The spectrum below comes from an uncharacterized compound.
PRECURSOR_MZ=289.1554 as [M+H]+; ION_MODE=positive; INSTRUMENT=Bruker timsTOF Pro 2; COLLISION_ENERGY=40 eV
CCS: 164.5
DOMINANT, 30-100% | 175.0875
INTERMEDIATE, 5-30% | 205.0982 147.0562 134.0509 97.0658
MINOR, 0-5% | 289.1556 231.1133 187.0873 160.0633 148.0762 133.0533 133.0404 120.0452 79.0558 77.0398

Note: [M+H]+ assumed; M = 289.1554 - 1.0073 = 288.1481 Da.
Searched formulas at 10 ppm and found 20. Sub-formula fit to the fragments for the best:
C9H20N8OS +0.2 ppm, 26%
C7H22FN6O3P +2.2 ppm, 79%
C16H20N2O3 +2.5 ppm, 89%
C12H24F3O2P +5.3 ppm, 72%
C9H17FN8O2 +7.9 ppm, 85%
Consensus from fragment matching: C16H20N2O3 (+2.5 ppm error, RDBE 8).
Formulas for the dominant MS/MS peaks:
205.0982 C11H13N2O2+, loss of C5H8O
175.0875 C10H11N2O+, loss of C6H10O2
147.0562 C8H7N2O+, loss of C8H14O2
97.0658 C6H9O+, loss of C10H12N2O2
Fragment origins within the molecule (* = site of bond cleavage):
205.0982 *CN(CC(C)O*)c1nc2ccccc2o1
175.0875 *C(C)CN(*)c1nc2ccccc2o1
97.0658 *CC1(*)CCCOC1
Result: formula C16H20N2O3, SMILES CC1CN(c2nc3ccccc3o2)CC2(CCCOC2)O1
